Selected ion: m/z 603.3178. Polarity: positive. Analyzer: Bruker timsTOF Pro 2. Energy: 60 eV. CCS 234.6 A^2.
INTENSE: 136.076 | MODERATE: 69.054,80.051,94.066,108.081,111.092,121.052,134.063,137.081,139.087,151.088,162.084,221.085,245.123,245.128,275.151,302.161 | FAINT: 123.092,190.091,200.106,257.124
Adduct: [2M+H]+
Formula: C15H19N5O2
Fragments: 302.161 C15H20N5O2+; 136.076 C8H10NO+; 134.063 C8H8NO+; 121.052 C5H5N4+; 108.081 C7H10N+; 94.066 C6H8N+; 80.051 C5H6N+
Smiles: c1ccc(N2CCC(n3cc(CCN)nn3)C2=O)c(OC)c1
